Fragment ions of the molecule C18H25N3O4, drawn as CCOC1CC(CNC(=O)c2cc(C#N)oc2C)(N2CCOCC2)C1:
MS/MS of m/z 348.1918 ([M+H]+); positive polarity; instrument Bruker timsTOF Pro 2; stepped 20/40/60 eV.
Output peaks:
**over 30%** 134.0243 [C7H4NO2+], 348.1927 [C18H26N3O4+]
**5 to 30%** 82.0661 [C5H8N+], 215.0824 [C12H11N2O2+]
**up to 5%** 88.0765 [C4H10NO+], 261.1234 [C14H17N2O3+], 302.1507 [C16H20N3O3+]
